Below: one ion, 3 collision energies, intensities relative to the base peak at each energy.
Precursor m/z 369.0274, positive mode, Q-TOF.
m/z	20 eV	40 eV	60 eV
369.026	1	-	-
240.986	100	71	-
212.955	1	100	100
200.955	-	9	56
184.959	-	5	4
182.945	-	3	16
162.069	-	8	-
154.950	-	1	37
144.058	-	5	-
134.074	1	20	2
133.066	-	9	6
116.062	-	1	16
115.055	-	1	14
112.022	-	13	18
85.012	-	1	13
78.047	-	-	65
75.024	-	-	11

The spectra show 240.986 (C10H10BrO2+) as the strongest signal at low energy, with 212.955 (C8H6BrO2+) taking its place at high energy.
Q: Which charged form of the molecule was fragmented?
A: [M+H]+
Q: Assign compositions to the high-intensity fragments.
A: 240.986 C10H10BrO2+, 212.955 C8H6BrO2+, 200.955 C7H6BrO2+, 182.945 C7H4BrO+, 154.950 C6H4Br+, 134.074 C9H10O+, 116.062 C9H8+, 115.055 C9H7+
Q: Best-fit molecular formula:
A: C15H17BrN2O2S
Q: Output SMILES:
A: Cc1ncsc1CNCc1cc(Br)c2c(c1)OCCCO2
Q: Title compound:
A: [(9-bromo-3,4-dihydro-2H-1,5-benzodioxepin-7-yl)methyl][(4-methyl-1,3-thiazol-5-yl)methyl]amine
